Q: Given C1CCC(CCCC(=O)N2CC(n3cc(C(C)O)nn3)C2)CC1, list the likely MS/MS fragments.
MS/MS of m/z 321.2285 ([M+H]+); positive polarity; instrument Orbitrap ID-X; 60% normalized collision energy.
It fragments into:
| m/z | rel. int. |
|---|---|
| 44.0496 | 6 |
| 56.0496 | 49 |
| 67.0543 | 23 |
| 69.0448 | 10 |
| 72.0809 | 100 |
| 79.0544 | 12 |
| 81.0700 | 9 |
| 93.0701 | 12 |
| 94.0654 | 20 |
| 107.0857 | 6 |
| 135.1173 | 9 |
